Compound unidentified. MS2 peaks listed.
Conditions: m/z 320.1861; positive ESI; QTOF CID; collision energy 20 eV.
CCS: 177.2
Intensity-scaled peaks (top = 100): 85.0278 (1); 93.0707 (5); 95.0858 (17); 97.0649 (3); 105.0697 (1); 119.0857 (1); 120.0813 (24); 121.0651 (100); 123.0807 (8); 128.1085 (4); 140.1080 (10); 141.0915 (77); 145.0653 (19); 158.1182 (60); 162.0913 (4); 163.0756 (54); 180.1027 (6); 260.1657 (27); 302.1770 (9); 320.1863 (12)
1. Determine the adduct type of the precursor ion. [M+H]+
2. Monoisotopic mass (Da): 319.1784
3. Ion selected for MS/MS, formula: C18H26NO4+
4. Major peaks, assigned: 260.1657 C16H22NO2+; 163.0756 C10H11O2+; 158.1182 C8H16NO2+; 141.0915 C8H13O2+; 121.0651 C8H9O+
5. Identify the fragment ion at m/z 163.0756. C10H11O2+
6. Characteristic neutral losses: C2H4O2 (acetic acid) to 260.1657
7. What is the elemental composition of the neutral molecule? C18H25NO4
8. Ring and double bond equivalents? 7
9. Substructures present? carboxylic acid; amide; benzene ring
10. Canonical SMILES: Cc1ccccc1C(CC(=O)O)NC(=O)CCC1CCOCC1
11. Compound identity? 3-(2-methylphenyl)-3-[3-(oxan-4-yl)propanamido]propanoic acid
